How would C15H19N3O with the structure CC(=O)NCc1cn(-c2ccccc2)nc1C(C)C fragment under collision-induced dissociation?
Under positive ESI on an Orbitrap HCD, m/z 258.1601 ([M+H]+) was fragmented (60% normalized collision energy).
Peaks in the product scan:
[117.0573, 100] [128.0495, 52] [130.0651, 92] [145.0762, 61] [146.0601, 42] [157.0761, 94] [159.0919, 39] [199.1233, 37]
